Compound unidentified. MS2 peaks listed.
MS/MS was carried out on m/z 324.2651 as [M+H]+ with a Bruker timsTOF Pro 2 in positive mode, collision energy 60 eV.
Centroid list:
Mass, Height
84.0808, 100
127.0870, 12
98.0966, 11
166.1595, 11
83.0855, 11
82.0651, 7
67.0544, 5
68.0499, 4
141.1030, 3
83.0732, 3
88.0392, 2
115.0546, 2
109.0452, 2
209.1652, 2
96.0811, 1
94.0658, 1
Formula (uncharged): C18H33N3O2
Which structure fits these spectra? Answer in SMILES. C1CCN(C2CCCCC2)CC1NC(=O)N(C)CC(O)C1CC1
